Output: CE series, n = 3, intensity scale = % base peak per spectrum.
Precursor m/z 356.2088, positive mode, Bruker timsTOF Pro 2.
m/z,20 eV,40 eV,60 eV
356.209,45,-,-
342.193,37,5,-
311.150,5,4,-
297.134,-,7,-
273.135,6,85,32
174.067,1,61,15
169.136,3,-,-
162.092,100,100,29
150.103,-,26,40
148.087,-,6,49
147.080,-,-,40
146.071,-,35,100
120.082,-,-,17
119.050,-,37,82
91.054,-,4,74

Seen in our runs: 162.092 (C10H12NO+) tops the low-energy scan, 146.071 (C8H8N3+) tops the high-energy scan.
Which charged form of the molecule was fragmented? [M+H]+
Major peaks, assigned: 342.193 C18H24N5O2+, 174.067 C9H8N3O+, 162.092 C10H12NO+, 150.103 C8H12N3+, 148.087 C8H10N3+, 147.080 C10H11O+, 146.071 C8H8N3+, 120.082 C8H10N+
Formula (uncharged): C19H25N5O2
What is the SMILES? CN(C)Cc1ccccc1C(=O)NC1CCCN(c2ccn(C)n2)C1=O
Compound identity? 2-[(dimethylamino)methyl]-N-[1-(1-methyl-1H-pyrazol-3-yl)-2-oxopiperidin-3-yl]benzamide
